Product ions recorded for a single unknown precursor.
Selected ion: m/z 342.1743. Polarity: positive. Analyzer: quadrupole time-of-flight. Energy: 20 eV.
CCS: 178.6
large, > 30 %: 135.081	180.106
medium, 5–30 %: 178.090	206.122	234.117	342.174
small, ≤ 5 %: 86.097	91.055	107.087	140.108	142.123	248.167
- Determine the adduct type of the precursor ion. [M+H]+
- Exact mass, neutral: 341.1661
- Give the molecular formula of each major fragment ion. 180.106 C7H18NO2S+, 178.090 C7H16NO2S+, 135.081 C9H11O+
- Peak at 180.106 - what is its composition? C7H18NO2S+
- What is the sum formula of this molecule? C17H27NO4S
- Which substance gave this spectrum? N-[1-(ethanesulfonyl)propan-2-yl]-N-ethyl-2-(4-methylphenoxy)propanamide
- Assigned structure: CCN(C(=O)C(C)Oc1ccc(C)cc1)C(C)CS(=O)(=O)CC
